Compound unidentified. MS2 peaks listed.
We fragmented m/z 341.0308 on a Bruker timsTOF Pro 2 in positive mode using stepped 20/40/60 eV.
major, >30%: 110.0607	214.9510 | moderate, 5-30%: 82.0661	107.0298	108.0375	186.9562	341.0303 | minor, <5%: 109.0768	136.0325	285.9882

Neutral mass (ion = [M+H]+): 341.0308 - 1.0073 = 340.0235 Da.
Allowing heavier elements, C14H14BrFN2O2 fits at +3.7 ppm (RDBE 8).
Peak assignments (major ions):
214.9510 C8H5BrFO+, loss of C6H10N2O
186.9562 C7H5BrF+, loss of C7H10N2O2
136.0325 C8H5FO+, loss of C6H10BrN2O
108.0375 C7H5F+, loss of C7H10BrN2O2
107.0298 C7H4F+, loss of C7H11BrN2O2
82.0661 C5H8N+, loss of C9H7BrFNO2
Substructure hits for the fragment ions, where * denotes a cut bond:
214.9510 *C(=O)c1c(F)ccc(Br)c1C
186.9562 *c1c(F)ccc(Br)c1C
136.0325 *C(=O)c1c(F)ccc(*)c1C
108.0375 *c1ccc(F)c(*)c1C
This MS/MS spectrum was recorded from CCc1nc(CNC(=O)c2c(F)ccc(Br)c2C)co1, which has the formula C14H14BrFN2O2.
